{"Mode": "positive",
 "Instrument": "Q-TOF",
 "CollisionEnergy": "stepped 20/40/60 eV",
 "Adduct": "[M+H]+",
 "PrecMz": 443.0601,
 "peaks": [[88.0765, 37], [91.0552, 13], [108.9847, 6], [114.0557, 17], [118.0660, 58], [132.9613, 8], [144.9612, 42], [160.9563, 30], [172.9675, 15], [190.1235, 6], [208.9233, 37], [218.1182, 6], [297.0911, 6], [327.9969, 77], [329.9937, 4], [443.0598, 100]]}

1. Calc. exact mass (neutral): 442.0521
2. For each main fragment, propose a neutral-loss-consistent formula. 327.9969 C14H12Cl2NO2S+, 208.9233 C6H3Cl2O2S+, 144.9612 C6H3Cl2+, 118.0660 C8H8N+, 88.0765 C4H10NO+
3. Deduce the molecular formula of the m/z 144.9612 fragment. C6H3Cl2+
4. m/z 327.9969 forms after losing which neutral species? C5H9NO2
5. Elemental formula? C19H20Cl2N2O4S
6. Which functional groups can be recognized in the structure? amide; sulfonamide; benzene ring; morpholine; aryl chloride
7. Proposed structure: O=C(C(Cc1ccccc1)NS(=O)(=O)c1c(Cl)cccc1Cl)N1CCOCC1
